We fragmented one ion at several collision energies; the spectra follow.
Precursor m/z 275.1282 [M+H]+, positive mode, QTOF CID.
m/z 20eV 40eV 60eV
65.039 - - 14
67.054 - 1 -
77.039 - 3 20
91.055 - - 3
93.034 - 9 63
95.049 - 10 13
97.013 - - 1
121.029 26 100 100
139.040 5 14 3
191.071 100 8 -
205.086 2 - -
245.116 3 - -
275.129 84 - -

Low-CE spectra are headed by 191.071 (C11H11O3+); high-CE spectra are headed by 121.029 (C7H5O2+).
{"fragments": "191.071 C11H11O3+, 139.040 C7H7O3+, 121.029 C7H5O2+, 95.049 C6H7O+, 93.034 C6H5O+, 77.039 C6H5+, 65.039 C5H5+", "formula": "C16H18O4", "smiles": "c1cc(C(=O)OCCC#C)ccc1OC1CCOCC1"}
